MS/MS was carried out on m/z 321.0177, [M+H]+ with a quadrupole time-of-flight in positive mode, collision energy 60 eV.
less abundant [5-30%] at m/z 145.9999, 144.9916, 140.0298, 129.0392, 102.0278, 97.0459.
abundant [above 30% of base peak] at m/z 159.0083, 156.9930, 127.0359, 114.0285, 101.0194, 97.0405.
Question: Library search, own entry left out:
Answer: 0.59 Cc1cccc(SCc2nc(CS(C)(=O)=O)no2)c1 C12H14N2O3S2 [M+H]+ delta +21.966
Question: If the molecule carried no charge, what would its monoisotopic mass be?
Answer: 320.0101
Question: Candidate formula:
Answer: C11H10F2N2O3S2
Question: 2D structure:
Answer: CS(=O)(=O)Cc1noc(CSc2ccc(F)c(F)c2)n1
